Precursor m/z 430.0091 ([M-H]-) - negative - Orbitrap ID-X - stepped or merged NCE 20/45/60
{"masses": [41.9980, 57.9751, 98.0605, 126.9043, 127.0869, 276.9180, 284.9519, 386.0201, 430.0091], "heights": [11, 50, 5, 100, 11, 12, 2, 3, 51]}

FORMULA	C15H18IN3O2S
DIAGNOSTIC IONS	126.9043 = iodide; 41.9980 = cyanate
GROUPS	amide, lactam, benzene ring, piperazine
SMILES	CCC1C(=O)NCCN1C(=S)NC(=O)c1ccc(C)c(I)c1
